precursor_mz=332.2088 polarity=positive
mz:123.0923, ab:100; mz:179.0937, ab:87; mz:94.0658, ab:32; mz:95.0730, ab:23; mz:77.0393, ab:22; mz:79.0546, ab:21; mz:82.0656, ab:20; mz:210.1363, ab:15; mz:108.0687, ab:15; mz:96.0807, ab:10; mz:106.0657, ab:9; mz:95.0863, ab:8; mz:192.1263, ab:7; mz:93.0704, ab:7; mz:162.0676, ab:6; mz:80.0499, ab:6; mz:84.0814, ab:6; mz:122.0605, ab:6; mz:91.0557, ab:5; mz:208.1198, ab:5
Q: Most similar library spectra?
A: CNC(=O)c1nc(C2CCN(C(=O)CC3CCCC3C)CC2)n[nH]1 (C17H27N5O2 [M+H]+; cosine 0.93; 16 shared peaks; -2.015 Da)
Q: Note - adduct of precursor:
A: [M+H]+
Q: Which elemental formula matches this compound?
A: C17H25N5O2
Q: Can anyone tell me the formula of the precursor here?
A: C17H26N5O2+
Q: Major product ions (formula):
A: 179.0937 C8H11N4O+; 95.0730 C6H9N+; 94.0658 C6H8N+
Q: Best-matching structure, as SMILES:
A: CNC(=O)c1nc(C2CCN(C(=O)C3CC3C3CCC3)CC2)n[nH]1
Q: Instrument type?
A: Bruker timsTOF Pro 2
Q: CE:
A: 60 eV
Q: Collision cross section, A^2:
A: 176.8
